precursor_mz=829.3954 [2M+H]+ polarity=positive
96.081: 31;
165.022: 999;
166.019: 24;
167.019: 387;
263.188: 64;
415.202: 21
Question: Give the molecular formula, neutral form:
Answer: C21H27ClN6O
Question: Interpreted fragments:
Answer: 165.022 C8H6ClN2+, 96.081 C6H10N+
Question: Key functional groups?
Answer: tertiary amine; pyridine; piperidine; imidazole; aryl chloride
Question: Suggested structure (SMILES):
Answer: CC(C)N(C)c1cnn(C2CCCN(Cc3cnc4ccc(Cl)cn34)C2)c(=O)c1
Question: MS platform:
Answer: Bruker timsTOF Pro 2
Question: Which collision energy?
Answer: 60 eV
Question: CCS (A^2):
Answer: 278.3
